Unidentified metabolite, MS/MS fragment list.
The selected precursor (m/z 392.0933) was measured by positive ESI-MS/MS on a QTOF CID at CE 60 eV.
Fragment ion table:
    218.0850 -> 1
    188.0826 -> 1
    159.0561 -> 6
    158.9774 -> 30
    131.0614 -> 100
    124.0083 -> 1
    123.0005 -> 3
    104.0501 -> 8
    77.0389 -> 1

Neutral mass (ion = [M+H]+): 392.0933 - 1.0073 = 391.0860 Da.
Elemental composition C19H19Cl2N3O2 (+1.5 ppm, RDBE 11), picked from 158 formulas within 10 ppm.
Main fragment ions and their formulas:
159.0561 C9H7N2O+, loss of C10H13Cl2NO
158.9774 C7H5Cl2+, loss of C12H15N3O2
Pieces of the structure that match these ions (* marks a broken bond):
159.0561 *C(=O)Cc1c[nH]c2ncccc12
158.9774 *Cc1ccc(Cl)c(Cl)c1
Pretty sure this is O=C(Cc1c[nH]c2ncccc12)N(CCCO)Cc1ccc(Cl)c(Cl)c1 - formula checks out as C19H19Cl2N3O2.
